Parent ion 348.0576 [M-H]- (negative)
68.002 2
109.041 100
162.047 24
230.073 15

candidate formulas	C14H12FN5O3S (+1.1 ppm), C15H5F2N9 (+3.7 ppm), C11H16FN5O3S2 (-8.5 ppm), C11H13ClF5N3O2 (+9.3 ppm), C18H12N3O3P (+9.3 ppm); 104 CHNOPSFCl formulas within 10 ppm
formula	C14H12FN5O3S
precursor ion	C14H11FN5O3S-
rdbe	11
smiles	O=S(=O)(Cc1noc(C2CC2)n1)c1nnc(-c2ccccc2F)[nH]1
instrument	Bruker timsTOF Pro 2
collision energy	40 eV
ccs	175.1
